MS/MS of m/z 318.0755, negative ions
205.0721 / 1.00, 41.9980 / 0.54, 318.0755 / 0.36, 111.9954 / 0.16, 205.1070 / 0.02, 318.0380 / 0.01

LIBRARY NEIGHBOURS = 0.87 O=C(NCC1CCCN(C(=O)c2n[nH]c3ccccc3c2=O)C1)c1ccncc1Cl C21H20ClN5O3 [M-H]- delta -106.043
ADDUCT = [M-H]-
FORMULA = C14H14ClN5O2
FRAGMENTS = 205.0721 C9H9N4O2-; 111.9954 C5H3ClN-; 41.9980 CNO-
DIAGNOSTIC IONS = 41.9980 = cyanate
RDBE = 10
GROUPS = amide, pyridine, aryl chloride
SMILES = O=C(NCCCNC(=O)c1cccnc1Cl)c1cnccn1
INSTRUMENT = Orbitrap ID-X
COLLISION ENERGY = NCE 20
